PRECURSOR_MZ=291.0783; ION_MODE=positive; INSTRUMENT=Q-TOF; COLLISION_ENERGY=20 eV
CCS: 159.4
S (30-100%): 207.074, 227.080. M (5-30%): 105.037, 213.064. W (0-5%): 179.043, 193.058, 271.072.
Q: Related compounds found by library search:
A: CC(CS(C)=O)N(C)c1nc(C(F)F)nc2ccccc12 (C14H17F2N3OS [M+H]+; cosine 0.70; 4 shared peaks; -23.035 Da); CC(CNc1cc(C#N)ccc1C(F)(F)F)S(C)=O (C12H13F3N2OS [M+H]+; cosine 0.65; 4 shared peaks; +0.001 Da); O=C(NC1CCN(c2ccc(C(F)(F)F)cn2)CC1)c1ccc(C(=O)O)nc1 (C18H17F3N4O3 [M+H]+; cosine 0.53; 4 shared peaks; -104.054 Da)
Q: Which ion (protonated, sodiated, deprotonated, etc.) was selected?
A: [M+H]+
Q: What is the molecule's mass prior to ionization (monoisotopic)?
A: 290.0701
Q: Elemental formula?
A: C12H13F3N2OS
Q: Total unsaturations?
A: 6
Q: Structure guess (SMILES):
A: c1(C#N)ccc(C(F)(F)F)c(NC(C)CS(C)=O)c1
Q: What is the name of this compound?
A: 3-[(1-methanesulfinylpropan-2-yl)amino]-4-(trifluoromethyl)benzonitrile
